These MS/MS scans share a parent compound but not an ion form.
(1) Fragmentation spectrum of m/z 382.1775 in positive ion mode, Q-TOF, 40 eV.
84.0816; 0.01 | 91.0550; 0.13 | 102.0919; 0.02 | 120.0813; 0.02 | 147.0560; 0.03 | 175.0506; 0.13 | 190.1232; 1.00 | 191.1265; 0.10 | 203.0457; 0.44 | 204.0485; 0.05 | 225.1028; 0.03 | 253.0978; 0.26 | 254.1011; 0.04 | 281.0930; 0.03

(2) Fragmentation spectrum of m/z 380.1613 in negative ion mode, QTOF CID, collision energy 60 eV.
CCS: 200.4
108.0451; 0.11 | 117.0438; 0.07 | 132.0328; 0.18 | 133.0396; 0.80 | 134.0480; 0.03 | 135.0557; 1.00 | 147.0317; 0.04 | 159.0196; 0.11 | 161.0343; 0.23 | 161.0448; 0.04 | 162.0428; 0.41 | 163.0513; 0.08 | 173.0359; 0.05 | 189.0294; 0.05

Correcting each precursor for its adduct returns 381.1702 from 382.1775 as [M+H]+; 381.1686 from 380.1613 as [M-H]-.
{"formula": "C21H23N3O4", "fragments": "from the [M-H]- precursor, 162.0428 C8H6N2O2-; 161.0343 C8H5N2O2-; 135.0557 C7H7N2O-; 133.0396 C7H5N2O-; 132.0328 C7H4N2O-", "smiles": "O=C1COc2c(cccc2NC(=O)C(c2ccccc2)N2CCC(O)CC2)N1"}
